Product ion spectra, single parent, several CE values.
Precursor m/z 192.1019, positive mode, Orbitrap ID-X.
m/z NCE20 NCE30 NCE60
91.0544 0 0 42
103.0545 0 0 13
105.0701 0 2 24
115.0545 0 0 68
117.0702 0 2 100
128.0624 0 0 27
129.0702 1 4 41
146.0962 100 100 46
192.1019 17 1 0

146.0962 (C10H12N+) is most intense at low collision energy but is overtaken by 117.0702 (C9H9+) at high collision energy.
Q: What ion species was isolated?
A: [M+H]+
Q: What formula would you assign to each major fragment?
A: 146.0962 C10H12N+; 129.0702 C10H9+; 128.0624 C10H8+; 117.0702 C9H9+; 115.0545 C9H7+; 105.0701 C8H9+; 103.0545 C8H7+; 91.0544 C7H7+
Q: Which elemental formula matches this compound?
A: C11H13NO2
Q: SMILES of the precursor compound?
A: O=C(O)C1NCCC1c1ccccc1
